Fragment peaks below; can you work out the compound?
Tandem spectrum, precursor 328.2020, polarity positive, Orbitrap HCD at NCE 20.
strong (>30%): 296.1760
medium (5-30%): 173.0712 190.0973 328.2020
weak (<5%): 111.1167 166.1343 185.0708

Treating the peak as [M+H]+ leaves a neutral of 328.2020 - 1.0073 = 327.1947 Da.
Only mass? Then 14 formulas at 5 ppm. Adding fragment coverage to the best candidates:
C19H25N3O2 +0.1 ppm, 100%
C10H27FN7O2P -0.2 ppm, 90%
C9H23F2N9O2 +1.4 ppm, 98%
Coverage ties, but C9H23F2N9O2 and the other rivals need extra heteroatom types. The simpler C19H25N3O2 is right (+0.1 ppm; RDBE 9).
Major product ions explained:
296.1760 C18H22N3O+, loss of methanol (CH4O)
190.0973 C10H12N3O+, loss of C9H14O
185.0708 C11H9N2O+, loss of C8H17NO
173.0712 C10H9N2O+, loss of C9H17NO
The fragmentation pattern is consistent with COCc1c(C(=O)N2CC(C)CC(C)C2)cnn1-c1ccccc1, formula C19H25N3O2.
Note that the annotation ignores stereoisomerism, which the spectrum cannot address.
